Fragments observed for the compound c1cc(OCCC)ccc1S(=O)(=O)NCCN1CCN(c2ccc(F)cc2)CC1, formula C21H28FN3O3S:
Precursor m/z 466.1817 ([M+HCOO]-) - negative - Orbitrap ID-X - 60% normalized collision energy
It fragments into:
5-30%: 77.9649 79.9568 108.0210 120.0448 155.9879 199.0425 214.0537. >30%: 184.0064.
